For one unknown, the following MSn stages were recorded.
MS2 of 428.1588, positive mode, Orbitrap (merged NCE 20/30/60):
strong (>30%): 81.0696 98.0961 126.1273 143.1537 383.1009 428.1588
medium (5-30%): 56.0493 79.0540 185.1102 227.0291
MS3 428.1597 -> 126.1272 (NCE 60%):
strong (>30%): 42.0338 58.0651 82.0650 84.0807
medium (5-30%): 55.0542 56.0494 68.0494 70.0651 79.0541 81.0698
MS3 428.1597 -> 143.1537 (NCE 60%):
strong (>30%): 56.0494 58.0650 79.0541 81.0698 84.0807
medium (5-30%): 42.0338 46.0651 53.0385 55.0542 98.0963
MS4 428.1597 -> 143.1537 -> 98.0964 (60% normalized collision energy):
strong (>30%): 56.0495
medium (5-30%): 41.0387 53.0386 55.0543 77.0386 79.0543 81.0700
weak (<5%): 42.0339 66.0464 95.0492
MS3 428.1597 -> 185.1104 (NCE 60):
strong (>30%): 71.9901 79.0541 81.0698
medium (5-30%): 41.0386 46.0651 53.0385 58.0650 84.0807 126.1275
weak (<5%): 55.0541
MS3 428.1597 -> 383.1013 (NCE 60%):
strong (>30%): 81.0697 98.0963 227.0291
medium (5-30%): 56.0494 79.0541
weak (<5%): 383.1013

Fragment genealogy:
C18H24F6N3S+ -(C10H8F6N2S)-> C8H16N+
C18H24F6N3S+ -(C10H5F6NS)-> C8H19N2+ -(C2H7N)-> C6H12N+
C18H24F6N3S+ -(C9H7F6N)-> C9H17N2S+
C18H24F6N3S+ -(C2H7N)-> C16H17F6N2S+
adduct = [M+H]+
formula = C18H23F6N3S
smiles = CN(C)C1CCCCC1NC(=S)NCc1cc(C(F)(F)F)cc(C(F)(F)F)c1
